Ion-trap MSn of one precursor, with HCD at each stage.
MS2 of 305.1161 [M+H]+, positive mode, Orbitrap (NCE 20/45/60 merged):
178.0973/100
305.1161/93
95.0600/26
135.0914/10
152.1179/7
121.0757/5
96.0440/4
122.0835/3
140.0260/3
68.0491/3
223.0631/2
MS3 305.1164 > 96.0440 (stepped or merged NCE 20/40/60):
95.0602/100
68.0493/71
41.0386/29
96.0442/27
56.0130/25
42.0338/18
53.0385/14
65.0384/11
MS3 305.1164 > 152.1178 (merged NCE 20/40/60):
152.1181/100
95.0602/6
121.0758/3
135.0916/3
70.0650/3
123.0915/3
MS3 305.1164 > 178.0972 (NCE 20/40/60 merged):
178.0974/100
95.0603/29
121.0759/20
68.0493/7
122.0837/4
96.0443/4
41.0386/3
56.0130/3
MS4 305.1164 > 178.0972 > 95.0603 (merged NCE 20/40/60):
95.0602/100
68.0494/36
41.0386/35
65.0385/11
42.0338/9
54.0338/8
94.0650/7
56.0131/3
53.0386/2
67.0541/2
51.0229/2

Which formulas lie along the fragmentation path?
C15H18ClN4O+ -(C10H12ClN3)-> C5H6NO+
C15H18ClN4O+ -(C7H4ClNO)-> C8H14N3+
C15H18ClN4O+ -(C6H6ClN)-> C9H12N3O+ -(C4H5NO)-> C5H7N2+
1. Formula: C15H17ClN4O
2. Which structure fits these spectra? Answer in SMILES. Cc1cnn(CC2CN(C(=O)Nc3ccccc3Cl)C2)c1
